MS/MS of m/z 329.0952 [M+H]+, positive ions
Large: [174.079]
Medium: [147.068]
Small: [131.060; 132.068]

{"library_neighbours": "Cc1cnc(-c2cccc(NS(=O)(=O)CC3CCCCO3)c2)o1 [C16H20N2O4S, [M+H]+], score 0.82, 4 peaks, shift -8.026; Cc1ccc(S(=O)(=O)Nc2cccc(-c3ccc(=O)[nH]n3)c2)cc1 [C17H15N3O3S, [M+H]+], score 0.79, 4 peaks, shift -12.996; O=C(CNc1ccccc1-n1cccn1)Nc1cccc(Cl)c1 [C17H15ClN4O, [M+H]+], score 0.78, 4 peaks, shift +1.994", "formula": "C17H16N2O3S", "fragments": "174.079 C10H10N2O+, 131.060 C8H7N2+", "groups": "aniline nitrogen; sulfonamide; benzene ring", "smiles": "c1(C)ccccc1S(=O)(=O)Nc1ccc(-c2cnc(C)o2)cc1", "instrument": "Orbitrap ID-X", "collision_energy": "NCE 45"}
